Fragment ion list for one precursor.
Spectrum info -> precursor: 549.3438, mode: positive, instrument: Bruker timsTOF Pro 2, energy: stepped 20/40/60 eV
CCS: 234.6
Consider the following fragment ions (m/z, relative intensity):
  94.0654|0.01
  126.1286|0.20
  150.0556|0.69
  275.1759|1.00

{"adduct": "[2M+H]+", "formula": "C16H22N2O2", "smiles": "Cc1cc(C)c(C(=O)N2CC3CCCCC3C2)c(=O)[nH]1", "name": "4,6-dimethyl-3-(octahydro-1H-isoindole-2-carbonyl)-1,2-dihydropyridin-2-one"}
